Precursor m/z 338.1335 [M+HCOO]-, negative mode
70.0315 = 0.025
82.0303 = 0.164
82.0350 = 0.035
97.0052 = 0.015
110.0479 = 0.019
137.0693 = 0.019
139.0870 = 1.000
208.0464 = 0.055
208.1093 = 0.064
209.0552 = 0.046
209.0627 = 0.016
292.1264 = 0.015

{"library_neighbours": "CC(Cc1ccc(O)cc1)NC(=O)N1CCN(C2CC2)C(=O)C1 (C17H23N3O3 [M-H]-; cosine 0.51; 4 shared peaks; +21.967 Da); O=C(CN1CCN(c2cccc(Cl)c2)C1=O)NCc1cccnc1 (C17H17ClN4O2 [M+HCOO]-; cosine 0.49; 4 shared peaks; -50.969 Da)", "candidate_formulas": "C12H18F3N3O2 (+0.6 ppm), C13H22F2NO2P (-1.1 ppm), C8H20N7O3P (-4.2 ppm), C10H17F6N3 (+9.0 ppm); 21 CHNOPSFCl formulas within 10 ppm", "formula": "C12H18F3N3O2", "fragments": "208.1093 C10H14N3O2-, 139.0870 C7H11N2O-, 82.0303 C4H4NO-", "smiles": "CC(CC(F)(F)F)NC(=O)N1CCN(C2CC2)C(=O)C1", "instrument": "Bruker timsTOF Pro 2", "collision_energy": "40 eV", "ccs": "175.1"}
